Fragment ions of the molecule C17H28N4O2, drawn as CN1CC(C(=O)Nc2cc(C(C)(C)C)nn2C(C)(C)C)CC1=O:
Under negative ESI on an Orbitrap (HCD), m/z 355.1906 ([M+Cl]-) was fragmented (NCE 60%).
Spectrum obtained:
'138.103': 100 <C7H12N3->
'263.151': 48 <C13H19N4O2->
'124.040': 23 <C6H6NO2->
'164.082': 9 <C8H10N3O->
'319.214': 5 <C17H27N4O2->
'220.109': 4 <C11H14N3O2->
'112.040': 3 <C5H6NO2->
'219.101': 2
